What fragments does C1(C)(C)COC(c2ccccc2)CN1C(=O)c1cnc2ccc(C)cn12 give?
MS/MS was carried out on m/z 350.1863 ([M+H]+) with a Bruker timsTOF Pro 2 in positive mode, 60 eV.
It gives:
MAJOR [>30%]:
133.077 [C8H9N2+]; 132.069 [C8H8N2+]; 92.050 [C6H6N+]
MODERATE [5-30%]:
278.128 [C17H16N3O+]; 159.056 [C9H7N2O+]; 158.072 [C9H8N3+]; 131.061 [C8H7N2+]; 128.050 [C9H6N+]
MINOR [<5%]:
251.119; 222.115; 221.108; 188.082 [C10H10N3O+]; 187.075 [C12H11O2+]; 145.077; 118.053 [C7H6N2+]; 104.051 [C7H6N+]; 91.055 [C7H7+]; 77.039 [C6H5+]; 65.039 [C5H5+]
